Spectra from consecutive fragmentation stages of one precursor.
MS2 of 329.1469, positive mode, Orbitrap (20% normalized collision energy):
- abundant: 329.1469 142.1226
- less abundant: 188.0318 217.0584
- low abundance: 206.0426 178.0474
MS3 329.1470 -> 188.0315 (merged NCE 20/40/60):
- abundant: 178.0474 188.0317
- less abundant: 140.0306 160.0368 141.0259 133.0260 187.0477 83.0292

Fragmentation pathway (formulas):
C16H20F3N2O2+ -(C8H15NO)-> C8H5F3NO+
{"adduct": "[M+H]+", "formula": "C16H19F3N2O2", "smiles": "c1(CC(=O)N2CC(C3CCOCC3)C2)cc(C(F)(F)F)ccn1"}
